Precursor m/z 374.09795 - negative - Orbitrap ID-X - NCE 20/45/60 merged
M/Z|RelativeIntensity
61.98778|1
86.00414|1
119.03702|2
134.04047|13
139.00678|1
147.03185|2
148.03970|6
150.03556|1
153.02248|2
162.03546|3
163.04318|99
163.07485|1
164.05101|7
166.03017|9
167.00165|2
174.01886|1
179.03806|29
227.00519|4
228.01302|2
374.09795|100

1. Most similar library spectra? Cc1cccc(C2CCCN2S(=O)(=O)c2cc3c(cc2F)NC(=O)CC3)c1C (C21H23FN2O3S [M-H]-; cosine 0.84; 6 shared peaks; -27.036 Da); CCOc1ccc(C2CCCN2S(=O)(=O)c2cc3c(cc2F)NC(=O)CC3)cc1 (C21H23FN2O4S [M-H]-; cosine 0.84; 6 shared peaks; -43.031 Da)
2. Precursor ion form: [M-H]-
3. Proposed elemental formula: C18H18FN3O3S
4. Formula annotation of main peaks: 134.04047 C8H5FN-
5. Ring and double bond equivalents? 11
6. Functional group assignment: lactam; sulfonamide; benzene ring; pyridine; pyrrolidine; aryl fluoride
7. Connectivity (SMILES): O=C1CCc2cc(S(=O)(=O)N3CCCC3c3cccnc3)c(F)cc2N1
